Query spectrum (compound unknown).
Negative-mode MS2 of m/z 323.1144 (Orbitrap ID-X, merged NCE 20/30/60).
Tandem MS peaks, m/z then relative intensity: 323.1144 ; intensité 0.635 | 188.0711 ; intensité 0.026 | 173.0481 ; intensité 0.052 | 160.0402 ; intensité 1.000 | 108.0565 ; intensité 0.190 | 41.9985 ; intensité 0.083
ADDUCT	[M-H]-
FORMULA	C17H16N4O3
GROUPS	amide; imide; benzene ring; pyrimidine
SMILES	Cc1ccc2c(c1)C(=O)N(C(C)C(=O)Nc1ccnc(C)n1)C2=O
